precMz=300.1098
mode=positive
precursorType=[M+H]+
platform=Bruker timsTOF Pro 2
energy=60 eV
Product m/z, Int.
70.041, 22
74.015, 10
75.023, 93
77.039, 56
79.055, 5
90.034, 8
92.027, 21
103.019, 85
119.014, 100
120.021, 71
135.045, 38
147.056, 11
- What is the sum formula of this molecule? C14H13N5O3
- Translate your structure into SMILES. c1(-c2ccc(C(=O)OC)cc2)noc(CCn2cncn2)n1
- Identify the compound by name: methyl 4-{5-[2-(1H-1,2,4-triazol-1-yl)ethyl]-1,2,4-oxadiazol-3-yl}benzoate
